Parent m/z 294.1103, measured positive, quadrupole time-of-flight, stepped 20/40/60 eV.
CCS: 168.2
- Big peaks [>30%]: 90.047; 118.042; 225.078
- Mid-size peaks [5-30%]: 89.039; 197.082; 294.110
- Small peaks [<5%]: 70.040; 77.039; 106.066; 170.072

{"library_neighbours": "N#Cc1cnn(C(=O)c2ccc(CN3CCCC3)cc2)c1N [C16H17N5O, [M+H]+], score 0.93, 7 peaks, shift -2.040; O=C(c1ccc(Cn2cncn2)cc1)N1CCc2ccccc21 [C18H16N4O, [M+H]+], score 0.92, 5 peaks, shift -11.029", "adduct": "[M+H]+", "neutral_mass": "293.1025", "formula": "C14H11N7O", "smiles": "N#Cc1cnn(C(=O)c2ccc(Cn3cncn3)cc2)c1N"}
